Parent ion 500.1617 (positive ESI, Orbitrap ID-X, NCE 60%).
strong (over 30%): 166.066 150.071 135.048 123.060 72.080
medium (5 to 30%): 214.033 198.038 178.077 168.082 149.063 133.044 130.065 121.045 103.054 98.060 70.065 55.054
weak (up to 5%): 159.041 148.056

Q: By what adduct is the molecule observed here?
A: [M+H]+
Q: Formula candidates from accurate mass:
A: C21H27F5NO5P (-0.6 ppm), C29H26FN3S2 (-1.6 ppm), C23H25F4N3O3S (-1.7 ppm), C12H29F3N9O3PS2 (+4.0 ppm), C20H26F5N3O4S (-4.0 ppm); 184 CHNOPSFCl formulas within 5 ppm
Q: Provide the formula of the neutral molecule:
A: C23H25F4N3O3S
Q: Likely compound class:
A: Amino acids, peptides, and analogues
Q: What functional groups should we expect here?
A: amide, secondary amine, sulfonamide, benzene ring, pyrrolidine, trifluoromethyl, aryl fluoride
Q: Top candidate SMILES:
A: O=C(C(Cc1cccc(C(F)(F)F)c1)NS(=O)(=O)c1cc(F)c2c(c1)CCNC2)N1CCCC1
Q: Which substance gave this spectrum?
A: PFI-2
